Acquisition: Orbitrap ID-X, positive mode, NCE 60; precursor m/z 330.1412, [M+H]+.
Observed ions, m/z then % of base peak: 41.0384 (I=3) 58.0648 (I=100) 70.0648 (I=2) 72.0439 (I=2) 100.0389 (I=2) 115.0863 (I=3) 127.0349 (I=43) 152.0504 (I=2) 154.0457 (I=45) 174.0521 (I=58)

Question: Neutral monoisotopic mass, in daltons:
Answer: 329.1351
Question: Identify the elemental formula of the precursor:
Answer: C15H19F3N3O2+
Question: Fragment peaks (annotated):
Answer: 174.0521 C8H7F3N+; 154.0457 C8H6F2N+; 127.0349 C7H5F2+; 58.0648 C3H8N+; 41.0384 C3H5+
Question: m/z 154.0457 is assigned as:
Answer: C8H6F2N+
Question: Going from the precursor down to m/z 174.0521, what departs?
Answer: C7H12N2O2
Question: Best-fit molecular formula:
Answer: C15H18F3N3O2
Question: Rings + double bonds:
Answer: 7
Question: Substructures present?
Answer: amide; primary amine; benzene ring; aryl fluoride
Question: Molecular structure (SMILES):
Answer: NC(CC(=O)NCC(=O)NC1CC1)Cc1cc(F)c(F)cc1F
